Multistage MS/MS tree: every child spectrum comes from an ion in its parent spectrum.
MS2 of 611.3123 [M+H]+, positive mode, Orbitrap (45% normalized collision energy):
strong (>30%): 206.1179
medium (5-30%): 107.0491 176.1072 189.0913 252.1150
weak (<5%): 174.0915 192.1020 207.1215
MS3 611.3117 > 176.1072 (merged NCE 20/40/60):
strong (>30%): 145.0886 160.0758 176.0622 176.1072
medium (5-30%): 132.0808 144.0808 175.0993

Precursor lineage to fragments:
C37H43N2O6+ -(C26H29NO5)-> C11H14NO+
1. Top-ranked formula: C37H42N2O6
2. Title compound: Liensinine
3. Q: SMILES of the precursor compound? COc1cc2c(cc1OC)C(Cc1ccc(O)c(Oc3cc4c(cc3OC)CCN(C)C4Cc3ccc(O)cc3)c1)N(C)CC2
